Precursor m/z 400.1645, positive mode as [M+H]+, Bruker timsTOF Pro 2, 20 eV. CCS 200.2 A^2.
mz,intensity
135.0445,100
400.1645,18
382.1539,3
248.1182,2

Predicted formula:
C24H21N3O3
Identify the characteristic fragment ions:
135.0445 = methylenedioxybenzyl or methoxybenzoyl
Inferred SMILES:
COc1cccc(C(=O)Nc2ccc(C)cc2-c2nc3ccc(C)cc3nc2O)c1
